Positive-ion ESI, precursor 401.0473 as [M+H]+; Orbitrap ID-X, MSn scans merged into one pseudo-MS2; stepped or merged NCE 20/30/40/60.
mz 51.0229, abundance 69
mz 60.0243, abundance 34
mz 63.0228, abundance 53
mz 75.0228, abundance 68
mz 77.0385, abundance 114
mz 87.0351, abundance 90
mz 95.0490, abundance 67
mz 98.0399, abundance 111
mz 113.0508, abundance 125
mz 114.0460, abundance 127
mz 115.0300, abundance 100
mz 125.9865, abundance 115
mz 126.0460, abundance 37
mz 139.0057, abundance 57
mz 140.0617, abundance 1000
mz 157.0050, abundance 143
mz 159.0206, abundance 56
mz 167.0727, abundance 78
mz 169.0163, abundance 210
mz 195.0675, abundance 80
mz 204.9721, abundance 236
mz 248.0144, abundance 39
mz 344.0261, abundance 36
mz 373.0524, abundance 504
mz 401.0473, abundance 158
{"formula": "C15H14ClFN4O4S", "smiles": "COc1ccc(S(=O)(=O)N2CCN(c3ncc(F)cn3)C(=O)C2)cc1Cl"}
